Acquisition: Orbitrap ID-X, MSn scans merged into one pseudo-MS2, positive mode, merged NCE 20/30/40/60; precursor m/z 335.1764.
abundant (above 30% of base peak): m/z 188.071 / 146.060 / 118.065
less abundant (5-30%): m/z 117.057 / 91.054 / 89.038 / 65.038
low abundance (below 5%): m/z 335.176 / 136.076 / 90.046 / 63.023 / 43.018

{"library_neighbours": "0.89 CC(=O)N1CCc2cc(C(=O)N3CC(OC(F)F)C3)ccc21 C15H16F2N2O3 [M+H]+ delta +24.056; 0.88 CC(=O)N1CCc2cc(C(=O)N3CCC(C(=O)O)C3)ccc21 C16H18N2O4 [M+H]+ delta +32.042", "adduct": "[M+H-H2O]+", "neutral_mass": "352.1787", "formula": "C21H24N2O3", "smiles": "CC(=O)N1CCc2cc(C(=O)NCC(O)c3cc(C)cc(C)c3)ccc21"}
